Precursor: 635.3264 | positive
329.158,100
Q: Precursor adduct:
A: [2M+Na]+
Q: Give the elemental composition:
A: C15H22N4O3
Q: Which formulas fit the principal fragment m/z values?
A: 329.158 C15H22N4NaO3+
Q: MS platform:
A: Bruker timsTOF Pro 2
Q: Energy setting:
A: 20 eV
Q: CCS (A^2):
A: 263.2
